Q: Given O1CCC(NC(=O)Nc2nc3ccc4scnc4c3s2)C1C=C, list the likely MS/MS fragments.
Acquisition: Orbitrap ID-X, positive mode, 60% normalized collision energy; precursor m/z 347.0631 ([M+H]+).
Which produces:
[149.017, 6] [165.978, 3] [175.020, 10] [180.989, 12]
[183.988, 8] [206.968, 4] [208.000, 100](C8H6N3S2+) [233.979, 9](C9H4N3OS2+)
